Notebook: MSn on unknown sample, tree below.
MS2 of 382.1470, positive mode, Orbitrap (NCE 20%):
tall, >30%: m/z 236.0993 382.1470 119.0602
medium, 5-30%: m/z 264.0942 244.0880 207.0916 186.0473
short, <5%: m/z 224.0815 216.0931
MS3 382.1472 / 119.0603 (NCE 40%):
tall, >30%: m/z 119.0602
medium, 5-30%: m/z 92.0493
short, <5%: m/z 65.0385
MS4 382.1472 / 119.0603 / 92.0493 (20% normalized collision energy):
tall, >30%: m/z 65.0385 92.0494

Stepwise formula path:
C20H18F2N5O+, minus C13H11F2N3O gives C7H7N2+, minus CHN gives C6H6N+
ADDUCT	[M+H]+
FORMULA	C20H17F2N5O
SMILES	Cn1ncc(NC(=O)C(c2ccccc2)n2cnc3ccccc32)c1C(F)F
